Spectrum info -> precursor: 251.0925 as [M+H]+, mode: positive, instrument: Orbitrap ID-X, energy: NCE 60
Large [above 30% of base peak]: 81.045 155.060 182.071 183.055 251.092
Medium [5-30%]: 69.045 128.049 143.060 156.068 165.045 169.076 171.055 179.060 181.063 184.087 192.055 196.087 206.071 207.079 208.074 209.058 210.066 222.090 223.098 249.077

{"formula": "C14H10N4O", "smiles": "Cc1[nH]c(=O)c(C#N)cc1-c1ccc2nccn2c1", "name": "Olprinone"}
